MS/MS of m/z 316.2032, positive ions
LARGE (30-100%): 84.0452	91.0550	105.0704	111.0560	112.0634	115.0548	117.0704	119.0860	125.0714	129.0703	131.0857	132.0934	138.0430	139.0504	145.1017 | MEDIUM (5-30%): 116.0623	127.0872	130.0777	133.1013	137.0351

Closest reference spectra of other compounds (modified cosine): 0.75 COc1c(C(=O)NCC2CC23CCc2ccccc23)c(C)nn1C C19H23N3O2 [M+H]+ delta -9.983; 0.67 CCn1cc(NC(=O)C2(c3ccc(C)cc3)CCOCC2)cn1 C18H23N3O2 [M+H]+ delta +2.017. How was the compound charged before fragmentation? [M+H]+. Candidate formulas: C15H26FN3O3 (+0.3 ppm), C8H26FN9OS (-1.8 ppm), C18H25N3O2 (+4.0 ppm), C8H23F2N9O2 (+5.2 ppm); 19 CHNOPSFCl formulas within 10 ppm. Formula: C18H25N3O2. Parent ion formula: C18H26N3O2+. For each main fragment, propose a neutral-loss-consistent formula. 139.0504 C6H7N2O2+; 117.0704 C9H9+; 91.0550 C7H7+. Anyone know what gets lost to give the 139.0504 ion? C12H19N. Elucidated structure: COc1c(C(=O)NCCc2c(C)cc(C)cc2C)c(C)nn1C. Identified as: 5-methoxy-1,3-dimethyl-N-[2-(2,4,6-trimethylphenyl)ethyl]-1H-pyrazole-4-carboxamide. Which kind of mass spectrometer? Bruker timsTOF Pro 2. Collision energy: 60 eV. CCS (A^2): 178.7.
